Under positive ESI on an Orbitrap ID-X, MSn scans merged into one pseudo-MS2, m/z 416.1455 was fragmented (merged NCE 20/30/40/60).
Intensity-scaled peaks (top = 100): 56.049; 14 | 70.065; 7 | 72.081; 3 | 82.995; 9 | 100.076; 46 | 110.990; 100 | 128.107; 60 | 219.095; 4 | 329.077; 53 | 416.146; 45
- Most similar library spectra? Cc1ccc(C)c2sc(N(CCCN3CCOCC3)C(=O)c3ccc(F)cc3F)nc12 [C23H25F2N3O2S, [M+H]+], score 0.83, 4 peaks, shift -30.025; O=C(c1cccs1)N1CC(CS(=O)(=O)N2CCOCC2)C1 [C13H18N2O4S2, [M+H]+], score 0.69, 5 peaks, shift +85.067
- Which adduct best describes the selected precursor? [M+H]+
- Assigned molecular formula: C21H25N3O2S2
- Identify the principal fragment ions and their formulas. 329.077 C17H17N2OS2+, 128.107 C7H14NO+, 110.990 C5H3OS+
- What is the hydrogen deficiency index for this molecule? 11
- Proposed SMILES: CCc1ccc2nc(N(CCCN3CCOCC3)C(=O)c3cccs3)sc2c1
